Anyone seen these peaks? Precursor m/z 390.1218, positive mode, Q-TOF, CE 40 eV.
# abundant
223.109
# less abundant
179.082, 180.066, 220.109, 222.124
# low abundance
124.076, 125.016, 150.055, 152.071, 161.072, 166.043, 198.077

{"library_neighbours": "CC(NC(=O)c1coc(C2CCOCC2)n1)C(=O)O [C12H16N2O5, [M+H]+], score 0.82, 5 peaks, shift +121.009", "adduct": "[M+H]+", "neutral_mass": "389.1142", "candidate_formulas": "C19H20ClN3O4 (+0.7 ppm), C13H18F2N7O3P (-8.1 ppm), C13H17F6N5S (+9.3 ppm); 138 CHNOPSFCl formulas within 10 ppm", "formula": "C19H20ClN3O4", "fragments": "220.109 C11H14N3O2+; 180.066 C9H10NO3+; 179.082 C9H11N2O2+", "diagnostic_ions": "125.016 = chlorobenzyl", "groups": "amide, lactam, benzene ring, piperazine, aryl chloride", "smiles": "O=C1NCCN(C(=O)c2coc(C3CCOCC3)n2)C1c1ccccc1Cl", "name": "3-(2-chlorophenyl)-4-[2-(oxan-4-yl)-1,3-oxazole-4-carbonyl]piperazin-2-one"}
